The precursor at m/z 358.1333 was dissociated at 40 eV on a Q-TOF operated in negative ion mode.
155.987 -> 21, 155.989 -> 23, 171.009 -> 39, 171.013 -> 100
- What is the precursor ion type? [M+HCOO]-
- Neutral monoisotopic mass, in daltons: 313.1348
- Formulas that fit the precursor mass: C15H23NO4S (+1.0 ppm), C9H24N5O3PS (+4.3 ppm), C12H25Cl2N3O2 (+8.7 ppm), C12H27NO4S2 (-9.8 ppm); 33 CHNOPSFCl formulas within 10 ppm
- Deduce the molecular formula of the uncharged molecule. C15H23NO4S
- Structural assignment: c1cc(OCCNC(=O)C(C)(C)CC)ccc1S(C)(=O)=O
